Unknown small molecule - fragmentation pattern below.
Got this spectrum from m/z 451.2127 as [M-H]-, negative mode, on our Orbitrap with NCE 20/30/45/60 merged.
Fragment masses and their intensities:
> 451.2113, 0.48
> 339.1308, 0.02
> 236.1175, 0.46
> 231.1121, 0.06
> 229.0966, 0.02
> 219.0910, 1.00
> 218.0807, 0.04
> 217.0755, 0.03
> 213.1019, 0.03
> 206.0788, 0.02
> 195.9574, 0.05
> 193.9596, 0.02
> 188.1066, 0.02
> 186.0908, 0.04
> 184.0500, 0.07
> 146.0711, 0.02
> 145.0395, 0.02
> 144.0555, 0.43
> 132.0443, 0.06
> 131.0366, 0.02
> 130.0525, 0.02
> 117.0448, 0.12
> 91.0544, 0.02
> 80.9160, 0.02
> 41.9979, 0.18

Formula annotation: C28H28N4O2. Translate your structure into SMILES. CC(C)C(C(=O)NC(Cc1ccccc1)c1nc2ccccc2[nH]1)N1Cc2ccccc2C1=O.
